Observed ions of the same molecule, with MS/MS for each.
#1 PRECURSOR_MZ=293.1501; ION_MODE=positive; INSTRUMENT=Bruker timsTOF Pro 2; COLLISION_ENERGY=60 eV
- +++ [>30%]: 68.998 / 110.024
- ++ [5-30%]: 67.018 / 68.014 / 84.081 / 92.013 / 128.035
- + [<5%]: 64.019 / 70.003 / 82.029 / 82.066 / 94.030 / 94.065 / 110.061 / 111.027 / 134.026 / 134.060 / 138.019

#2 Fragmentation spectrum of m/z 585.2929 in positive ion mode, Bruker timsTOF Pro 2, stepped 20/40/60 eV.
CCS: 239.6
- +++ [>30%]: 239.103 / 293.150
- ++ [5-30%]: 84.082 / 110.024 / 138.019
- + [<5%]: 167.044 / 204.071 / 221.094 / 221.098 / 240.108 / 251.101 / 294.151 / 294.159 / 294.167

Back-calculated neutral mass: 292.1428 from 293.1501 as [M+H]+; 292.1428 from 585.2929 as [2M+H]+.
Which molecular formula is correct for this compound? C15H20N2O4
Give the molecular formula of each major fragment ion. from the [M+H]+ precursor, 110.024 C5H4NO2+, 92.013 C5H2NO+, 84.081 C5H10N+, 68.014 C3H2NO+, 67.018 C4H3O+
Translate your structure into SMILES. c1(O)cc(O)nc(C(=O)N2CCCC(OCC3CC3)C2)c1
Which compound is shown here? 6-[3-(cyclopropylmethoxy)piperidine-1-carbonyl]pyridine-2,4-diol
